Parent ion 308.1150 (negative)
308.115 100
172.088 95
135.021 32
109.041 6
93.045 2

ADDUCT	[M-H]-
FORMULA	C16H15N5O2
FRAGMENTS	172.088 C10H10N3-; 135.021 C6H3N2O2-; 109.041 C5H5N2O-
SMILES	CCc1c(C(=O)Nc2cccnc2O)cnn1-c1ccccn1
NAME	5-ethyl-N-(2-hydroxypyridin-3-yl)-1-(pyridin-2-yl)-1H-pyrazole-4-carboxamide
INSTRUMENT	Bruker timsTOF Pro 2
COLLISION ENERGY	20 eV
CCS	175.5
